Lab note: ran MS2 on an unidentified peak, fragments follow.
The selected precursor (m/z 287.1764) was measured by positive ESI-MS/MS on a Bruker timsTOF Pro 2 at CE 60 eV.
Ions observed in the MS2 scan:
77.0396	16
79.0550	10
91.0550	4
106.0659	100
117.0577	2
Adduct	[M+H]+
Formula	C17H22N2O2
Smiles	C=C(C)CC(C)C(=O)N1Cc2ccccc2NC(=O)C1C
